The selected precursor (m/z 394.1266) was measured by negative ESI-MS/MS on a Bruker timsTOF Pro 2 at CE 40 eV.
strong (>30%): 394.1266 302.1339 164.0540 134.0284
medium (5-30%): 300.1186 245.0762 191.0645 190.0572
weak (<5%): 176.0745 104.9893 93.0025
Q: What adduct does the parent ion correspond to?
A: [M-H]-
Q: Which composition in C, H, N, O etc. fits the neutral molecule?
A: C18H25N3O3S2
Q: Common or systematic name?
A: N-{3-cyano-4H,5H,6H,7H,8H-cyclohepta[b]thiophen-2-yl}-1-(ethanesulfonyl)piperidine-3-carboxamide
Q: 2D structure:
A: C1(C(=O)Nc2sc3c(c2C#N)CCCCC3)CCCN(S(=O)(=O)CC)C1
